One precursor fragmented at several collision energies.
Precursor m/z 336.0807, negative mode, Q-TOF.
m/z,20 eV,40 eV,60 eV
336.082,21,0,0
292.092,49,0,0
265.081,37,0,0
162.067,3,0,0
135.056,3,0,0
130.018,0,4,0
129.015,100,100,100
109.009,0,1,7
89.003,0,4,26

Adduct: [M-H]-
Fragments: 292.092 C14H12F2N3O2-; 129.015 C6H3F2O-; 89.003 C6HO-
Formula: C15H13F2N3O4
Smiles: O=C(O)c1cc(C(=O)N2CCC(Oc3cc(F)cc(F)c3)C2)n[nH]1
